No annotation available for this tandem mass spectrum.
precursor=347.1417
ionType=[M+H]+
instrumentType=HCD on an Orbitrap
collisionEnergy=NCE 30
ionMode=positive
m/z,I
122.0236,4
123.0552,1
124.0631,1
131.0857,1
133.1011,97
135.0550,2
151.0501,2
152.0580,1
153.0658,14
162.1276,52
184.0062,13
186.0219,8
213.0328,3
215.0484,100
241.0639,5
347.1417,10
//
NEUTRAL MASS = 346.1351
FRAGMENTS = 215.0484 C8H11N2O3S+; 162.1276 C11H16N+; 133.1011 C10H13+
FORMULA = C18H22N2O3S
GROUPS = amide, benzene ring, pyridine
SMILES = C(=O)(c1ccc(S(C)(=O)=O)nc1)N(C)C(C)c1cc(C)ccc1C
